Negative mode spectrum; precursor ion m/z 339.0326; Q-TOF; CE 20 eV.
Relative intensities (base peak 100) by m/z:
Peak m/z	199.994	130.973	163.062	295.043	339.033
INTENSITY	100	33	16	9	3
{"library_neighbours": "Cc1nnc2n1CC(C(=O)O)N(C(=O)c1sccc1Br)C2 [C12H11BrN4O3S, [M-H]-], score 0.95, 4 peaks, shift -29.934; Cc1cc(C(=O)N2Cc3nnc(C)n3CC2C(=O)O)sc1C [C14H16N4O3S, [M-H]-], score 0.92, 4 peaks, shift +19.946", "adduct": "[M-H]-", "neutral_mass": "340.0397", "formula": "C13H13ClN4O3S", "precursor_ion": "C13H12ClN4O3S-", "rdbe": "9", "smiles": "Cc1csc(C(=O)N2Cc3nnc(C)n3CC2C(=O)O)c1Cl"}
